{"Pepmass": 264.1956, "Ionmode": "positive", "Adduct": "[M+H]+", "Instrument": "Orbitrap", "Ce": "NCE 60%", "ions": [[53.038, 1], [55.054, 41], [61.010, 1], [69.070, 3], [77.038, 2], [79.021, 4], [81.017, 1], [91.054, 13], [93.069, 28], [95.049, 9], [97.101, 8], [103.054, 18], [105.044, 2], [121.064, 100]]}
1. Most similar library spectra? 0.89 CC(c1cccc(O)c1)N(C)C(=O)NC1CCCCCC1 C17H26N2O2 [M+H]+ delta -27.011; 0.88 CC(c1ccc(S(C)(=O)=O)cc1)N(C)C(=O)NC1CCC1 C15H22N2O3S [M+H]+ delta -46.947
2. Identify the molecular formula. C16H25NO2
3. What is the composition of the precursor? C16H26NO2+
4. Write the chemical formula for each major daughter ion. 121.064 C8H9O+, 103.054 C8H7+, 93.069 C7H9+, 91.054 C7H7+, 55.054 C4H7+
5. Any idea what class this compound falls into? Benzenoids / Phenol ethers
6. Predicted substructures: alcohol; primary amine; benzene ring
7. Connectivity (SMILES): NCCC(O)c1cccc(OCC2CCCCC2)c1
8. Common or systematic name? Emixustat
